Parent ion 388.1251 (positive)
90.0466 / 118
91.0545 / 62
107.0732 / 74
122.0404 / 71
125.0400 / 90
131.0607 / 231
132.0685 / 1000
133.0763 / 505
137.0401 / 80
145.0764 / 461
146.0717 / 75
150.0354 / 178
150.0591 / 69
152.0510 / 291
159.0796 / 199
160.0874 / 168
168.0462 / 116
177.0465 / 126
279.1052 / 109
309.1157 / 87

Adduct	[M+H]+
Formula	C18H18FN5O2S
Fragments	279.1052 C16H12FN4+, 160.0874 C9H10N3+, 125.0400 C7H6FO+, 91.0545 C7H7+
Name	Atuveciclib
Smiles	COc1cc(F)ccc1-c1ncnc(Nc2cccc(CS(C)(=N)=O)c2)n1
Instrument	Orbitrap ID-X
Collision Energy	NCE 60%
